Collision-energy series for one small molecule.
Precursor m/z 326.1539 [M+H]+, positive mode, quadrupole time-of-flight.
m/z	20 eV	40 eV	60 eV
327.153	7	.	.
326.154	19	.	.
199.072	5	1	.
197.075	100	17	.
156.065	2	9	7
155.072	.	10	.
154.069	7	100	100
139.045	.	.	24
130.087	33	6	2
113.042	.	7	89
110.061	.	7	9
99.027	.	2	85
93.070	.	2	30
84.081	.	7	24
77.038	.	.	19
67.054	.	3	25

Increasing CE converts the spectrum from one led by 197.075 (C9H13N2OS+) to one led by 154.069 (C8H12NS+).
Suggest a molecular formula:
C15H23N3O3S
Best-matching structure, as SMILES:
CC(C)(C)c1csc(CNC(=O)N2CCC(C(=O)O)CC2)n1
